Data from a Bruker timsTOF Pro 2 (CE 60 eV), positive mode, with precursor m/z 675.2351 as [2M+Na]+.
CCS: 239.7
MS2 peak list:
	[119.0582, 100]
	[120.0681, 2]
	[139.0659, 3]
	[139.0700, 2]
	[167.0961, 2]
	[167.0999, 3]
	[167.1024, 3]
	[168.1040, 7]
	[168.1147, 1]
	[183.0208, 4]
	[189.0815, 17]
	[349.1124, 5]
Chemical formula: C14H19FN4O2S
What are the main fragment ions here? 119.0582 C5H8N2Na+
Structure, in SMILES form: CCCNc1cccc(F)c1NS(=O)(=O)c1cn(C)c(C)n1
